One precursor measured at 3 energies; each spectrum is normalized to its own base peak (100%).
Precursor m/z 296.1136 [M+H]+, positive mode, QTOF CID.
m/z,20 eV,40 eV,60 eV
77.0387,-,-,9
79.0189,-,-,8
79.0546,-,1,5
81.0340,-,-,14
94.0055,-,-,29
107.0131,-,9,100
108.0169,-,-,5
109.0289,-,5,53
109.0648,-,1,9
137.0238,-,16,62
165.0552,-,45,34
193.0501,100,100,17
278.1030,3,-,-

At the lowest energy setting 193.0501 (C10H9O4+) is the base peak; at the highest, 107.0131 (C6H3O2+) is.
Q: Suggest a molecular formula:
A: C14H17NO6
Q: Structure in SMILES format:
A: O(C)c1cc(C(=O)NCC(C)C(=O)O)cc2c1OCCO2
Q: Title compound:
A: 3-[(8-methoxy-2,3-dihydro-1,4-benzodioxin-6-yl)formamido]-2-methylpropanoic acid
